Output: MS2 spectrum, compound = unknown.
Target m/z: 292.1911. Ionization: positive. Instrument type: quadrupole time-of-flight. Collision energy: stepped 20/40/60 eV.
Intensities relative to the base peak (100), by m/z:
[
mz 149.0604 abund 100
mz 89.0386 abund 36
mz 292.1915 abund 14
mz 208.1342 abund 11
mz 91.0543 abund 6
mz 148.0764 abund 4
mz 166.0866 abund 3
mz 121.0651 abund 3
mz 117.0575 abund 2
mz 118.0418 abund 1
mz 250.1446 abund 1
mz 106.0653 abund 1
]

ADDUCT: [M+H]+
NEUTRAL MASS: 291.1834
DIAGNOSTIC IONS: 91.0543 = benzyl/tropylium
FORMULA: C17H25NO3
SMILES: CC(C)N(C(=O)c1ccc(COC)cc1)C1CCOCC1
NAME: 4-(methoxymethyl)-N-(oxan-4-yl)-N-(propan-2-yl)benzamide
